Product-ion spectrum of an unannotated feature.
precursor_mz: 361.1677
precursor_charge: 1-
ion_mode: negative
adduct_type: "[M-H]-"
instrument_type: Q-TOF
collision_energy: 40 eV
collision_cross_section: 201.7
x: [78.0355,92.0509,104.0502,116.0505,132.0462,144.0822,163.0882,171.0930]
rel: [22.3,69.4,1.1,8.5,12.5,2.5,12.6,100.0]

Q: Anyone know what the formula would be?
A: C21H22N4O2
Q: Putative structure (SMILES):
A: CCc1c(C(=O)Nc2ccc(CC(=O)NC)cc2)cnn1-c1ccccc1
